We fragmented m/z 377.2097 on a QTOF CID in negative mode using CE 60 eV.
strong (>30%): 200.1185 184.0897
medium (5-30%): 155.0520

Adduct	[M-H]-
Candidate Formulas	C21H26N6O (+0.4 ppm), C15H31ClF4N4 (-1.0 ppm), C18H32F2N2O2S (+4.5 ppm), C19H36Cl2N2O (-9.2 ppm); 47 CHNOPSFCl formulas within 10 ppm
Formula	C21H26N6O
Fragments	200.1185 C12H14N3-; 184.0897 C11H10N3-
Smiles	c1(C(=O)Nc2cnc(C(C)(C)C)nc2)nc(C)n(-c2ccccc2C(C)C)n1
